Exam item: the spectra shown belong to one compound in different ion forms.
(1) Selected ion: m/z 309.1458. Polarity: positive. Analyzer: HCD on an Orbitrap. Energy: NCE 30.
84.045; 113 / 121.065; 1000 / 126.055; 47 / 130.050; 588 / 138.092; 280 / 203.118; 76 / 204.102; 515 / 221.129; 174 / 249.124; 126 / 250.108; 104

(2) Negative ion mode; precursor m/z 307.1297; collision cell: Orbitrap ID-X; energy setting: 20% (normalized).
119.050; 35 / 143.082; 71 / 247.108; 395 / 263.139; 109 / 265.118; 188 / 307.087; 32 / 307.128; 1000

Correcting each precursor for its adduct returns 308.1385 from 309.1458 as [M+H]+; 308.1370 from 307.1297 as [M-H]-.
{"formula": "C15H20N2O5", "fragments": "from the [M-H]- precursor, 265.118 C13H17N2O4-, 263.139 C14H19N2O3-, 247.108 C13H15N2O3-, 143.082 C6H11N2O2-, 119.050 C8H7O-", "smiles": "CC(=O)NC(CCC(=O)O)C(=O)NCCc1ccc(O)cc1"}
